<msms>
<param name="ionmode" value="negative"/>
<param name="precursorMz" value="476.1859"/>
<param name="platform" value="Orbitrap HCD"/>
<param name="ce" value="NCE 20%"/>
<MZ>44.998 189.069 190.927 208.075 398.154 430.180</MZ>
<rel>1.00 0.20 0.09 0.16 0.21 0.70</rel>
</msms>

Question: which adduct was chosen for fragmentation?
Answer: [M+HCOO]-
Question: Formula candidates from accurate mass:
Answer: C22H29N3O4S (-0.4 ppm), C13H28F3N9S2 (+3.7 ppm), C12H30FN9O3S2 (-4.7 ppm); 70 CHNOPSFCl formulas within 5 ppm
Question: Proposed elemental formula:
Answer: C22H29N3O4S
Question: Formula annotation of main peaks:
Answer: 430.180 C22H28N3O4S-, 398.154 C21H24N3O3S-
Question: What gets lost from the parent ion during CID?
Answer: CH2O2 (formic acid from the adduct) to 430.180
Question: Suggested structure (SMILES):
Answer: COC1(CNC(=O)NC(c2ccccc2)c2ccccc2)CCN(S(C)(=O)=O)CC1
